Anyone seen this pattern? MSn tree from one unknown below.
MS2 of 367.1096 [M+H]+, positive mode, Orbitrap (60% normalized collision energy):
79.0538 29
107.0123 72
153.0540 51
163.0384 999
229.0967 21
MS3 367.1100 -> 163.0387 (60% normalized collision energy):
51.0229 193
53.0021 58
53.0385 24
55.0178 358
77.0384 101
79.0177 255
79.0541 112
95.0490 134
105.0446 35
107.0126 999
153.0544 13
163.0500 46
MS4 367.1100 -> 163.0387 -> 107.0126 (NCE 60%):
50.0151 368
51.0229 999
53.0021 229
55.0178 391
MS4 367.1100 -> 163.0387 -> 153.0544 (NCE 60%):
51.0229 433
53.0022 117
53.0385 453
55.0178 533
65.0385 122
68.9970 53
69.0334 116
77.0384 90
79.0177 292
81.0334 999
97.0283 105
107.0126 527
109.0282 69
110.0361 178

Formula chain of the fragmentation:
C20H19N2O3S+ -(C11H12N2S)-> C9H7O3+ -(C3H4O)-> C6H3O2+
Formula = C20H18N2O3S
Smiles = Cc1ccc(-c2csc(NC(=O)c3ccc4c(c3)OCCO4)n2)c(C)c1
